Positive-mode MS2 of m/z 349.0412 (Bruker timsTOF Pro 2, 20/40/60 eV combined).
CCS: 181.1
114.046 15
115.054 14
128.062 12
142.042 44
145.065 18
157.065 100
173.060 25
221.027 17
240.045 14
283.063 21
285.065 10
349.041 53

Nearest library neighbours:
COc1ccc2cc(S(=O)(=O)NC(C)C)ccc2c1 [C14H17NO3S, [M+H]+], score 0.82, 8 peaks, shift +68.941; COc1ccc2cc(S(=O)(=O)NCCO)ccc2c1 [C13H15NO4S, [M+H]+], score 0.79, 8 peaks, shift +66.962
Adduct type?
[M+H]+
Top-ranked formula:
C16H13ClN2O3S
What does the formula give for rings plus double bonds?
11
Report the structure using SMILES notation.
COc1ccc2cc(S(=O)(=O)Nc3ccc(Cl)cn3)ccc2c1
